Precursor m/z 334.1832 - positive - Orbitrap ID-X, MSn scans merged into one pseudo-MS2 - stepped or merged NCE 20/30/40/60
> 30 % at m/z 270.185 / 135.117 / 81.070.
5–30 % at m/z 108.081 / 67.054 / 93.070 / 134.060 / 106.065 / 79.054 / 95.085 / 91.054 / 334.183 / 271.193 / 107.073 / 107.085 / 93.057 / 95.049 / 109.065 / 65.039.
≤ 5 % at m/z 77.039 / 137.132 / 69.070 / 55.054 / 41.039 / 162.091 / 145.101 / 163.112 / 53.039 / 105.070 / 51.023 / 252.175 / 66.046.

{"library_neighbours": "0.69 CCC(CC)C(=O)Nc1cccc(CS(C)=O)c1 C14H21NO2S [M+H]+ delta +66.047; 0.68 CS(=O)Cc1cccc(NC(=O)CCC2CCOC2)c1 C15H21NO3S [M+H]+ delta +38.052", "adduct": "[M+H]+", "candidate_formulas": "C19H27NO2S (-1.0 ppm), C16H25F2NO4 (+2.3 ppm), C16H28FNO3S (-4.4 ppm), C11H26ClF2N5O2 (+4.8 ppm); 12 CHNOPSFCl formulas within 5 ppm", "formula": "C19H27NO2S", "smiles": "C[S+]([O-])Cc1cccc(NC(=O)C2CCC3CCCCC3C2)c1", "name": "N-[3-(methanesulfinylmethyl)phenyl]-decahydronaphthalene-2-carboxamide"}
